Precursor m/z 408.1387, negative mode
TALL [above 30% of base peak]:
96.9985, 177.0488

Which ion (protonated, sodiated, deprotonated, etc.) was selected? [M-H]-
MolecularFormula: C22H23N3O3S
Total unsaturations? 13
Elucidated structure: COc1cccc(C(=O)Nc2c3c(nn2-c2cc(C)cc(C)c2)CSC3)c1OC
Instrument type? Orbitrap ID-X
Collision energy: 60% (normalized)
